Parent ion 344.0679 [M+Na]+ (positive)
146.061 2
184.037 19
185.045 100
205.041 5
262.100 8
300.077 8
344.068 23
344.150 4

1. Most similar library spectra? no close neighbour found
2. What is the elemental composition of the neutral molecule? C14H15N3O4S
3. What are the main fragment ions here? 300.077 C13H15N3NaO2S+, 185.045 C9H8NNaO2+, 184.037 C9H7NNaO2+
4. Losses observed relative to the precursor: CO2 (carbon dioxide) to 300.077
5. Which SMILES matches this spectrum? Cc1c(S(=O)(=O)N2CCc3cccc(C(=O)O)c32)cnn1C
6. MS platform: Bruker timsTOF Pro 2
7. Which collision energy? stepped 20/40/60 eV
8. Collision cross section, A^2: 172.2
